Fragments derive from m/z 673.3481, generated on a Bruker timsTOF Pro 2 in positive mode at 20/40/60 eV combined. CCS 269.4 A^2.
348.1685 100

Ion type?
[2M+Na]+
Neutral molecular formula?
C19H23N3O2
Which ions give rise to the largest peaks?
348.1685 C19H23N3NaO2+
